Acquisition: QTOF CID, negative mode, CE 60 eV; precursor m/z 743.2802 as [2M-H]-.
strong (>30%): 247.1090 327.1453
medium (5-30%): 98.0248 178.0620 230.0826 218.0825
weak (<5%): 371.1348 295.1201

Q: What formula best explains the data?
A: C18H20N4O5
Q: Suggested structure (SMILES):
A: O=C(O)Cn1ccc(NC(=O)C2CC(=O)N(Cc3ccc(OC)cc3)C2)n1
